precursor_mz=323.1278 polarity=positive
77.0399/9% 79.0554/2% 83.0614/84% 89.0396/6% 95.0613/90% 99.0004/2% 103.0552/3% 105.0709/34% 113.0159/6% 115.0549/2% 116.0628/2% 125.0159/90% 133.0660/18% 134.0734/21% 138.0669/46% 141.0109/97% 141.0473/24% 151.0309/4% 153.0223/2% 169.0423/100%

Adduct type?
[M+H]+
Formulas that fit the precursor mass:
C8H18F4N6OS (+2.0 ppm), C15H19ClN4O2 (+2.7 ppm), C13H15F5N4 (-3.6 ppm), C8H21F3N6S2 (-5.0 ppm), C12H20ClF5N2 (-9.3 ppm); 59 CHNOPSFCl formulas within 10 ppm
Based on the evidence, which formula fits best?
C15H19ClN4O2
Identify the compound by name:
1-[(4-chloro-2-ethoxyphenyl)methyl]-3-[(1-methyl-1H-pyrazol-4-yl)methyl]urea
Compound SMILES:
CCOc1cc(Cl)ccc1CNC(=O)NCc1cnn(C)c1
MS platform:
Bruker timsTOF Pro 2
Collision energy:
40 eV
Collision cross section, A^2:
175.4
